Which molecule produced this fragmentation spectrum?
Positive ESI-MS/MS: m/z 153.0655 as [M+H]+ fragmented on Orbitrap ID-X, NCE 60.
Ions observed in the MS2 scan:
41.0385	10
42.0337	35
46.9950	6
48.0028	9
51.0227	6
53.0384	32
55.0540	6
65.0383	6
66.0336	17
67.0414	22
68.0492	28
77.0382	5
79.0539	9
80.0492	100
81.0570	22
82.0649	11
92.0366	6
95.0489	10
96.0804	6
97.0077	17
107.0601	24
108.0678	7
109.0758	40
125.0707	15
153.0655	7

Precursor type [M+H]+; M(neutral) = 153.0655 - 1.0073 = 152.0582 Da.
If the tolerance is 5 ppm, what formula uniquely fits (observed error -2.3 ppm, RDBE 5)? C7H8N2O2
Consistent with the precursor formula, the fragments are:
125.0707 C6H9N2O+, loss of carbon monoxide (CO)
109.0758 C6H9N2+, loss of carbon dioxide (CO2)
108.0678 C6H8N2+, loss of CHO2
107.0601 C6H7N2+, loss of formic acid (or H2O + CO) (CH2O2)
92.0366 C5H4N2+, loss of C2H5O2
The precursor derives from 3,6-dimethylpyridazine-4-carboxylic acid (C7H8N2O2), SMILES Cc1cc(C(=O)O)c(C)nn1.
